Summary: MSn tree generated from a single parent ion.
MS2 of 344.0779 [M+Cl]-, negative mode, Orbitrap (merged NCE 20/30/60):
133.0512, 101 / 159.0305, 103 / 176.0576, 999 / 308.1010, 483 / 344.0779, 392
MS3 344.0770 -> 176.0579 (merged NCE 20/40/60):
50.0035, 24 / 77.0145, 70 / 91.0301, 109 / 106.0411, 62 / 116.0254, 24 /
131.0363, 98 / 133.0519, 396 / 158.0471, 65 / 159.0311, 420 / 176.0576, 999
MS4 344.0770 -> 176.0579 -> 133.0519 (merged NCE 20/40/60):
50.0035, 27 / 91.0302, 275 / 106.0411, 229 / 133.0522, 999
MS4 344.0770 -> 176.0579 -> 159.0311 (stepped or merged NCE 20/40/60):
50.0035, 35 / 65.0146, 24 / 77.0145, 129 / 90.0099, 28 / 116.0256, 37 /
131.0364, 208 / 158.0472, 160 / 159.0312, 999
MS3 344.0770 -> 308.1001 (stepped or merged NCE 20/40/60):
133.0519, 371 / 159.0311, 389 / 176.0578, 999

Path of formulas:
C12H15ClN5O5- -(C5H9ClO4)-> C7H6N5O- -(CHNO)-> C6H5N4-
C12H15ClN5O5- -(C5H9ClO4)-> C7H6N5O- -(H3N)-> C7H3N4O-
C12H15ClN5O5- -(ClH)-> C12H14N5O5-
1. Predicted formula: C12H15N5O5
2. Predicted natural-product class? Carbohydrates > Nucleosides > Purine nucleos(t)ides
3. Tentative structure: C1(CO)OC(n2cc(C(N)=O)c3c(N)ncnc32)C(O)C1O
4. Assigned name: sangivamycin
5. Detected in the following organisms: Streptomyces sparsogenes
